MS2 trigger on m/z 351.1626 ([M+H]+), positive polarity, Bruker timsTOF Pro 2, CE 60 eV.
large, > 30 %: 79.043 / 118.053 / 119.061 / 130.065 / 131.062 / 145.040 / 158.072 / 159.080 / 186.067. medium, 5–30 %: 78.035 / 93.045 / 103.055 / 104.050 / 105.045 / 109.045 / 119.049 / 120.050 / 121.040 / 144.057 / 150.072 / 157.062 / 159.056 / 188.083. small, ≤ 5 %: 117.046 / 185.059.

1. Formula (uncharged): C20H19FN4O
2. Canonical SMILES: Cc1c(C(=O)N2CCc3cccc(F)c3C2C)cnn1-c1ccncc1
